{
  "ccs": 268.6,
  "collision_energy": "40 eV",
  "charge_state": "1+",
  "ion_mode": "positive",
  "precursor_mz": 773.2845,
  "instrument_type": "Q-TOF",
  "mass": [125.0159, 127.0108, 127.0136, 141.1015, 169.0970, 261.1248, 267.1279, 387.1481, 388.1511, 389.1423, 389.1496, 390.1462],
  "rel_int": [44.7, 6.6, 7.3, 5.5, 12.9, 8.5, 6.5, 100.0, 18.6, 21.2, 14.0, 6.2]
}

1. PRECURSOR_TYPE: [2M+H]+
2. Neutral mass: 386.1397
3. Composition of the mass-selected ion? C42H47Cl2N4O6+
4. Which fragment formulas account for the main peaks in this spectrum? 169.0970 C8H13N2O2+, 141.1015 C7H13N2O+, 125.0159 C7H6Cl+
5. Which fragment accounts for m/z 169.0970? C8H13N2O2+
6. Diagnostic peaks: 125.0159 = chlorobenzyl
7. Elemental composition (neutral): C21H23ClN2O3
8. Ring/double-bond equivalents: 11
9. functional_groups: amide, tertiary amine, benzene ring, morpholine, pyrrolidine, aryl chloride
10. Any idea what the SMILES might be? CN1CCOC2CN(C(=O)c3ccccc3OCc3ccc(Cl)cc3)CC21
